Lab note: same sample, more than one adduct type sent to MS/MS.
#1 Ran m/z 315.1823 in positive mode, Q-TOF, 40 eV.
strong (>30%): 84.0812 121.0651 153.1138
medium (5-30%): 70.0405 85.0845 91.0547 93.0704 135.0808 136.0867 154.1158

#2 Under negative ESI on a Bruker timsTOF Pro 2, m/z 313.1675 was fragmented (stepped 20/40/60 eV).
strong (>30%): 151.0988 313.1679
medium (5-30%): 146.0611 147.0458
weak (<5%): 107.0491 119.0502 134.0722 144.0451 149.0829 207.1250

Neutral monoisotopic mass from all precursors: 314.1750 from 315.1823 as [M+H]+; 314.1748 from 313.1675 as [M-H]-.
FORMULA: C17H22N4O2
FRAGMENTS: from the [M+H]+ precursor, 153.1138 C7H13N4+, 121.0651 C8H9O+, 91.0547 C7H7+, 84.0812 C5H10N+, 70.0405 C2H4N3+
SMILES: c1(OC)ccccc1CCC(=O)N1CCCCC1c1nc[nH]n1
